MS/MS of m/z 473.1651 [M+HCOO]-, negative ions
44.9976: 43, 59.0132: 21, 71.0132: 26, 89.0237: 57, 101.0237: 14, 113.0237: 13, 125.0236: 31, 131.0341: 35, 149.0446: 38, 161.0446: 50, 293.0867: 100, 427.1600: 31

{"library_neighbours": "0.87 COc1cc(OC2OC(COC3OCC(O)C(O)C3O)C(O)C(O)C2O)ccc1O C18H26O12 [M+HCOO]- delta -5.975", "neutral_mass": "428.1682", "formula": "C20H28O10", "fragments": "293.0867 C11H17O9-; 161.0446 C6H9O5-; 89.0237 C3H5O3-", "diagnostic_ions": "113.0237 = hexuronic-acid or hexose ring fragment; 59.0132 = acetate or sugar cross-ring ion", "class": "Lipids and lipid-like molecules > Fatty Acyls > Fatty acyl glycosides", "name": "Rosarin", "smiles": "OCC1OC(OCC2OC(OCC=Cc3ccccc3)C(O)C(O)C2O)C(O)C1O", "main_family": "Crassulaceae", "instrument": "Orbitrap ID-X", "collision_energy": "20% (normalized)"}
